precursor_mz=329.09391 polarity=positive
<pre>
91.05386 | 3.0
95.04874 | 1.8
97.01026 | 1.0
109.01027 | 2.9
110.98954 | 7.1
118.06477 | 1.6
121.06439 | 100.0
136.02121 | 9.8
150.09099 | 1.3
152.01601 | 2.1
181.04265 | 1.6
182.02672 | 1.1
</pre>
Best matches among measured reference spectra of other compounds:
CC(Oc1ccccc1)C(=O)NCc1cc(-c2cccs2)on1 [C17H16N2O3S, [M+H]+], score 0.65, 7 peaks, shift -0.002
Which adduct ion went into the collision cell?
[M+H]+
Neutral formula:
C17H16N2O3S
Proposed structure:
COc1ccc(CC(=O)NCc2cc(-c3cccs3)on2)cc1
Instrument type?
Orbitrap ID-X
Collision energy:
NCE 60%
